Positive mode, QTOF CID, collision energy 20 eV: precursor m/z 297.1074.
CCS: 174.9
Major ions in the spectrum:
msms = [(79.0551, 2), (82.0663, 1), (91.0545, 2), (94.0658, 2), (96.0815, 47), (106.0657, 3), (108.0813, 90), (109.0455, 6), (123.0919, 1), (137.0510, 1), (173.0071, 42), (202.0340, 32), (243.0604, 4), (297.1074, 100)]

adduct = [M+H]+
formula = C14H17FN2O2S
smiles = Cc1ccc(S(=O)(=O)N(CCC#N)CC2CC2)cc1F
